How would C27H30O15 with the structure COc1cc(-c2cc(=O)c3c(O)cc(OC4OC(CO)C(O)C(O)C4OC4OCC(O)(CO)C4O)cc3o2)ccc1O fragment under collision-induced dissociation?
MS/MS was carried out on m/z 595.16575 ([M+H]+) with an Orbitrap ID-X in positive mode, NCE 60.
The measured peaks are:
258.05221 | 8; 286.04736 | 76; 301.07086 | 100
